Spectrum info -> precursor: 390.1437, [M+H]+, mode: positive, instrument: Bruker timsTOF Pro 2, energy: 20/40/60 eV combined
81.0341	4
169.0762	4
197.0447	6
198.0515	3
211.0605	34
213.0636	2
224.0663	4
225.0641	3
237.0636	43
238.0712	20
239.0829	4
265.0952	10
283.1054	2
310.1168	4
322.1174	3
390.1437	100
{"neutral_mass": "389.1351", "formula": "C20H18F3N3O2", "groups": "amide; benzene ring; pyridine; pyrrolidine; furan; trifluoromethyl", "smiles": "O=C(NCc1ccco1)C1CCCN1c1ccnc2cc(C(F)(F)F)ccc12"}
